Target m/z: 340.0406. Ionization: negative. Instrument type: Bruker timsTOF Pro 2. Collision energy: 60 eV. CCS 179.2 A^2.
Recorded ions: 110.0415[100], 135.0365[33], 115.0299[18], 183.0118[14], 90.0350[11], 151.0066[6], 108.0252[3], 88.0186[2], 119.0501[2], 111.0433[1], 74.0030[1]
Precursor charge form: [M-H]-. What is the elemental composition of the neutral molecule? C16H9ClFN5O. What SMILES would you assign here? c1(F)ccc(-n2ncc(C(=O)Nc3ccc(C#N)c(Cl)c3)n2)cc1.
